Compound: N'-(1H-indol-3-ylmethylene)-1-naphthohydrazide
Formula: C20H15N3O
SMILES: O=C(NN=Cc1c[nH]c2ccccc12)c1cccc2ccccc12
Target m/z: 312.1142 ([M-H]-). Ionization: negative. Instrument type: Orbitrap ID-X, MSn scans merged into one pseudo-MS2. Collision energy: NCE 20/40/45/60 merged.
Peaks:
dominant, above 30% of base peak	141.0456 143.0613 312.1143
intermediate, 5-30%	41.9981 65.0144 116.0506
minor, below 5%	64.0066
